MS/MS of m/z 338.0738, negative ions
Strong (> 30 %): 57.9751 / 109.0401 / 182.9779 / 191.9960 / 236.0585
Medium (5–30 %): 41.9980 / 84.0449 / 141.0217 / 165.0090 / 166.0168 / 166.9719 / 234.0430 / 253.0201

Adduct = [M-H]-
Neutral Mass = 339.0808
Formula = C15H18ClN3O2S
Fragments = 253.0201 C11H10ClN2OS-, 84.0449 C4H6NO-, 57.9751 CNS-
Diagnostic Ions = 41.9980 = cyanate
Name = N-{[5-(butanoylamino)-2-chlorophenyl]carbamothioyl}cyclopropanecarboxamide
Smiles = CCCC(=O)Nc1ccc(Cl)c(NC(=S)NC(=O)C2CC2)c1
Instrument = Orbitrap ID-X
Collision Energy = NCE 60
